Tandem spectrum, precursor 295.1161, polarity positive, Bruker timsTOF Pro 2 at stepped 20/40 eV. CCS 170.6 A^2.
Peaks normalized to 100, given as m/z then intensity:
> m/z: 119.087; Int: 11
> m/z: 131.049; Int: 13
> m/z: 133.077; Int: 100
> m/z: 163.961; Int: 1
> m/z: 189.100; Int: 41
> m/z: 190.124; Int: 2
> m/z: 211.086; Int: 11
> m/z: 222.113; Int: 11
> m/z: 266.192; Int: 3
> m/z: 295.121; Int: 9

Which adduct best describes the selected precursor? [M+Na]+. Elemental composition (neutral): C14H16N4O2. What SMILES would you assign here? Cc1nc(CN2CC(C)C(=O)Nc3ccccc32)no1.
